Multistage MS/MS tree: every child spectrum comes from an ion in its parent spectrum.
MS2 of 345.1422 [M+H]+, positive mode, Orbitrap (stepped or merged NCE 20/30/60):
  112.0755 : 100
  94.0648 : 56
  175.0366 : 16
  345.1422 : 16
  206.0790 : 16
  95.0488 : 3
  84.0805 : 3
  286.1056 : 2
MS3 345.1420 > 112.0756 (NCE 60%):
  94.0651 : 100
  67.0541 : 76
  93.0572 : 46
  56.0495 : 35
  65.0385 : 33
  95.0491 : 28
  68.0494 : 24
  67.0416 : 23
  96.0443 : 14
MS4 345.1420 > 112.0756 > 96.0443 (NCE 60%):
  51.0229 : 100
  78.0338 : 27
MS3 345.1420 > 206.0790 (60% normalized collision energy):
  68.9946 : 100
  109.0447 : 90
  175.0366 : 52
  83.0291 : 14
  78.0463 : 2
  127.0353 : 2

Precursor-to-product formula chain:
C16H20F3N2O3+ -(C10H10F3NO2)-> C6H10NO+ -(CH4)-> C5H6NO+
C16H20F3N2O3+ -(C7H9NO2)-> C9H11F3NO+
Give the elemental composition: C16H19F3N2O3
Q: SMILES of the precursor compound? CN(Cc1ccc(OC(F)(F)F)cc1)C(=O)C1CC2OCCC2N1
